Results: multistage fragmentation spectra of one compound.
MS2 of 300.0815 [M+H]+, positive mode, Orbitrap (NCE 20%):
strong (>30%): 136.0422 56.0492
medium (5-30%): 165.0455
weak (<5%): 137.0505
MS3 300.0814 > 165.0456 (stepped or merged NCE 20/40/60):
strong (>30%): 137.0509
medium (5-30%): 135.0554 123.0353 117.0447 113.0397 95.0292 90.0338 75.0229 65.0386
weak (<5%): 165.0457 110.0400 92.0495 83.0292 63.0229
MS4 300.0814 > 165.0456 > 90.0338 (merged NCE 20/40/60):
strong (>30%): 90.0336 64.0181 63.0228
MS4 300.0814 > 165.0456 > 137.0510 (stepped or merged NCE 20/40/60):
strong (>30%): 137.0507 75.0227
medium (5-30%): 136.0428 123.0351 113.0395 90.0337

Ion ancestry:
C12H15FN3O3S+ -(C4H9NO2S)-> C8H6FN2O+ -(CO)-> C7H6FN2+
Give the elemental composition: C12H14FN3O3S. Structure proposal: CS(=O)(=O)CCC(N)c1nc(-c2ccccc2F)no1.
